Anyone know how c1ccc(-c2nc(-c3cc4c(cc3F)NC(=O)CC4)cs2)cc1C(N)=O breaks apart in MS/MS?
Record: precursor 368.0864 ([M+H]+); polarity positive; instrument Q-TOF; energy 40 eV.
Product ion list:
strong (>30%): 368.087 [C19H15FN3O2S+] 325.081 [C18H14FN2OS+]
medium (5-30%): 323.065 [C18H12FN2OS+] 222.039 351.059 [C19H12FN2O2S+] 180.028 202.033 178.067
weak (<5%): 327.074 189.058 281.054 [C16H10FN2S+] 271.069 [C15H12FN2S+] 283.071 [C16H12FN2S+] 314.076 [C16H13FN3OS+] 166.014 305.076
